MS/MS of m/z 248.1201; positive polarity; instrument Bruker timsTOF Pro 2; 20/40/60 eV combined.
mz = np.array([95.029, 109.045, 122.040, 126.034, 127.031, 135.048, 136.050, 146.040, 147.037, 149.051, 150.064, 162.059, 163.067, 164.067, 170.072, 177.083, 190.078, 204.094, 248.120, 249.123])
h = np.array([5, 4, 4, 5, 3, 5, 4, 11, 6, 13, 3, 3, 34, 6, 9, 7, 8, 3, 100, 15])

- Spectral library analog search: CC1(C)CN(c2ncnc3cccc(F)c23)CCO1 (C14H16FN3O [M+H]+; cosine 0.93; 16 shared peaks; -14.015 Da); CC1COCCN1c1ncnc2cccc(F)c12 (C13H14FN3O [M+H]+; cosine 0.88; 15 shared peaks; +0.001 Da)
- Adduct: [M+H]+
- Empirical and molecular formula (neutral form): C13H14FN3O
- What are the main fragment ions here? 190.078 C10H9FN3+; 170.072 C10H8N3+; 149.051 C8H6FN2+; 147.037 C8H4FN2+; 109.045 C7H6F+
- Canonical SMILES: c1cc(F)c2c(N3CCOC(C)C3)ncnc2c1
